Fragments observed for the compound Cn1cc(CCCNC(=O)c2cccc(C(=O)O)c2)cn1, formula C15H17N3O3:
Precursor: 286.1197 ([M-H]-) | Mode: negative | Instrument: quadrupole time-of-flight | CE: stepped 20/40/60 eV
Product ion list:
  m=77.0389;h=3 <C6H5->
  m=109.0759;h=5 <C6H9N2->
  m=120.0455;h=10 <C7H6NO->
  m=134.0720;h=6 <C7H8N3->
  m=136.0872;h=2 <C7H10N3->
  m=164.0826;h=12 <C8H10N3O->
  m=242.1292;h=100 <C14H16N3O->
  m=286.1196;h=67 <C15H16N3O3->
CCS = 187.7
